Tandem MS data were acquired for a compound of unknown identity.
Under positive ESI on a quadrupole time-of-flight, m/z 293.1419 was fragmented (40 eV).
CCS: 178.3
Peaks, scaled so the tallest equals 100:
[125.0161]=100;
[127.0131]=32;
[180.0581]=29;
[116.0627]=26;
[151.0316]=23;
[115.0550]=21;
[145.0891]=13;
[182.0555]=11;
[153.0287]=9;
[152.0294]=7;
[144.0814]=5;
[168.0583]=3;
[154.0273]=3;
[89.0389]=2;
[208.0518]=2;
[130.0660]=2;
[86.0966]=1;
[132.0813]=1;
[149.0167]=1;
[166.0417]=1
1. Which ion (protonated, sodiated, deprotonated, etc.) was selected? [M+H]+
2. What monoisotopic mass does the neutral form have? 292.1342
3. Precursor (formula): C16H22ClN2O+
4. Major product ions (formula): 180.0581 C10H11ClN+, 151.0316 C9H8Cl+, 145.0891 C10H11N+, 144.0814 C10H10N+, 125.0161 C7H6Cl+, 116.0627 C9H8+, 115.0550 C9H7+
5. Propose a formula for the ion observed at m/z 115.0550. C9H7+
6. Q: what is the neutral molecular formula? C16H21ClN2O
7. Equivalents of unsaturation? 7
8. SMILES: O=C(CNC1(c2cccc(Cl)c2)CC1)NCC1CCC1
